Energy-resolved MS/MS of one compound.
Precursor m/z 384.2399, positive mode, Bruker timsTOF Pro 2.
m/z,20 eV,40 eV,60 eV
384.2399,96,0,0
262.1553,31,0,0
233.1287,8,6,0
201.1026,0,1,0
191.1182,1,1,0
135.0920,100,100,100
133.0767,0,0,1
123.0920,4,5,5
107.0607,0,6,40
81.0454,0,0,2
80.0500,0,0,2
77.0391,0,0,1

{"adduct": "[M+H]+", "formula": "C21H29N5O2", "smiles": "COCCn1nccc1C12CCC(C1)C2C(=O)NCc1cnn2c1CCCC2"}
